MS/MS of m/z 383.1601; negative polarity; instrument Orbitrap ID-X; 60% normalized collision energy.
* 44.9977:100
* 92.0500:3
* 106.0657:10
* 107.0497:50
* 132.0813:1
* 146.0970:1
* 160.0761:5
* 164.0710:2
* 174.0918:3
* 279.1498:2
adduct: [M+HCOO]-
candidate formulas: C13H19FN8O2 (+1.2 ppm), C20H25ClF2 (+1.8 ppm), C14H27ClN2O5 (+3.1 ppm), C20H22N2O3 (-3.4 ppm), C11H24FN6O3P (-3.7 ppm); 22 CHNOPSFCl formulas within 5 ppm
formula: C20H22N2O3
precursor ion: C21H23N2O5-
fragments: 174.0918 C11H12NO-; 160.0761 C10H10NO-; 107.0497 C7H7O-; 106.0657 C7H8N-
smiles: Cc1ccccc1OCC(=O)NCC1CC(=O)N(c2ccccc2)C1
